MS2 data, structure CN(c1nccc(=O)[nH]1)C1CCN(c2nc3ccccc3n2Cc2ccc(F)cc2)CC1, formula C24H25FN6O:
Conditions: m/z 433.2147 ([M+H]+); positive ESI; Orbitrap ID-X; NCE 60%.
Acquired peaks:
      m/z  Relative       Ion
 109.0447       100    C7H6F+
 118.0525         8
 119.0604         7   C7H7N2+
 132.0682        12
 133.0634         5
 145.0761         4
 146.0712         7   C8H8N3+
 146.0840         5
 150.0661         9  C7H8N3O+
 158.0712        21   C9H8N3+
 160.0869        16  C9H10N3+
 165.0898         6
 172.0997         5
 178.0977         3 C9H12N3O+
 183.0918         4 C12H11N2+
 184.0871        14 C11H10N3+
 186.1025         4 C11H12N3+
 198.1026        16 C12H12N3+
 199.1105         7
 254.1086        19 C15H13FN3+
